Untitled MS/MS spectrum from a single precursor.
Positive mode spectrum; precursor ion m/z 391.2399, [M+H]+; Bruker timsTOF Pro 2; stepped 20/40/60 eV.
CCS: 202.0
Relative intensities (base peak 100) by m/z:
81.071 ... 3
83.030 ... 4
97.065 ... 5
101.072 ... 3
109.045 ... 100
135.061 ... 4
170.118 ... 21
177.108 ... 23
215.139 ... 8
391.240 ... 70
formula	C22H31FN2O3
smiles	O=C(CN1CCOC2(CCOCC2)C1)NC(c1ccc(F)cc1)C1CCCC1
